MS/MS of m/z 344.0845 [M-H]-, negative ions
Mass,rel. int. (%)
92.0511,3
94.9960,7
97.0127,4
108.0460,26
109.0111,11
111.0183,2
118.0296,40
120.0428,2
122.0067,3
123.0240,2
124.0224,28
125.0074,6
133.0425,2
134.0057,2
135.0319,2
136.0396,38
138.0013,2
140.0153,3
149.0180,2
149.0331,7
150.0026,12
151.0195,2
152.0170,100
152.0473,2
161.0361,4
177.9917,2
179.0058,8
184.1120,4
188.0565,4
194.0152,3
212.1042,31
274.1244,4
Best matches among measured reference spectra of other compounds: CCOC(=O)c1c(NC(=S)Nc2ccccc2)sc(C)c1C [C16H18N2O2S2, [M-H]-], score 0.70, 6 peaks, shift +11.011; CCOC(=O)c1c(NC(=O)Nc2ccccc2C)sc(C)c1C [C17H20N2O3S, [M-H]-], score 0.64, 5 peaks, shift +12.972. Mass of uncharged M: 345.0914. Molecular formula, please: C14H20ClN3O3S. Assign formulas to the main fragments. 212.1042 C9H14N3O3-; 152.0170 C7H6NOS-; 150.0026 C7H4NOS-; 124.0224 C6H6NS-; 108.0460 C6H6NO-. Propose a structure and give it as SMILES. O=C(CNC(=O)Cc1ccc(Cl)s1)NCCN1CCOCC1. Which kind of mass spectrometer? Bruker timsTOF Pro 2. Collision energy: 40 eV. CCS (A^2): 190.2.
